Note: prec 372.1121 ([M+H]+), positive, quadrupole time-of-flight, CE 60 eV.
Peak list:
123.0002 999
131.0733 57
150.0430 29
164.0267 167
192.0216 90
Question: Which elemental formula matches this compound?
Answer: C19H18ClN3O3
Question: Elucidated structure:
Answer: COc1ccc(NC(C)=O)cc1NC(=O)c1c(Cl)c2ccccc2n1C
